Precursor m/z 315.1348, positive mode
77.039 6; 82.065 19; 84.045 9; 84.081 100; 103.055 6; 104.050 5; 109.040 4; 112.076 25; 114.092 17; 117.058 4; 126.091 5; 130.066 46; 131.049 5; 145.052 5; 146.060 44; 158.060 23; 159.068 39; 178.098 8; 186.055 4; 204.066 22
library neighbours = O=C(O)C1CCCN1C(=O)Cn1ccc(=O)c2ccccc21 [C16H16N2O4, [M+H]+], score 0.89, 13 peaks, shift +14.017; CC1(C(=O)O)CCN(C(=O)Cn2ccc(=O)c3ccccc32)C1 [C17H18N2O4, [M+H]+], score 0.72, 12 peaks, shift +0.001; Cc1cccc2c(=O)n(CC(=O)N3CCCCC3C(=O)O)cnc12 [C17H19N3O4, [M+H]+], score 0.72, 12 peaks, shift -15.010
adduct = [M+H]+
neutral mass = 314.1267
candidate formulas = C17H18N2O4 (+2.8 ppm), C12H18F4N2O3 (+6.9 ppm), C17H21ClF2O (+8.4 ppm), C8H17F3N8S (+8.4 ppm); 48 CHNOPSFCl formulas within 10 ppm
formula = C17H18N2O4
fragments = 159.068 C10H9NO+, 146.060 C9H8NO+, 130.066 C9H8N+, 112.076 C6H10NO+, 84.081 C5H10N+
groups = carboxylic acid, amide, benzene ring, pyridine, piperidine
smiles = c12ccccc1n(CC(=O)N1CCCCC1C(=O)O)ccc2=O
instrument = Bruker timsTOF Pro 2
collision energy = 60 eV
ccs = 171.6
